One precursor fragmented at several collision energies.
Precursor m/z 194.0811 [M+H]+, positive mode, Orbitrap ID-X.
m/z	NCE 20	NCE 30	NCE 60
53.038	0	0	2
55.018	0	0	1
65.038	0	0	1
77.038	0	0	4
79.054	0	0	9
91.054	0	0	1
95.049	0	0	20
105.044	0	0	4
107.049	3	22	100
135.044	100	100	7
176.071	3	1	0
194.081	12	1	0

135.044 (C8H7O2+) is most intense at low collision energy but is overtaken by 107.049 (C7H7O+) at high collision energy.
- Composition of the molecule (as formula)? C10H11NO3
- In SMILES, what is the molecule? CC(=O)NCc1ccc(C(=O)O)cc1
- What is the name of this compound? 4-(acetamidomethyl)benzoic acid
